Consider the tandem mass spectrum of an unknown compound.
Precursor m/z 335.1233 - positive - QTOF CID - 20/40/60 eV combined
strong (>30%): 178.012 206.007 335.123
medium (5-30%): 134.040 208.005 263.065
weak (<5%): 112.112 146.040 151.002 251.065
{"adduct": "[M+H]+", "neutral_mass": "334.1151", "formula": "C17H19FN2O2S", "smiles": "CCN(CC1CCOC1)C(=O)c1csc(-c2ccc(F)cc2)n1"}
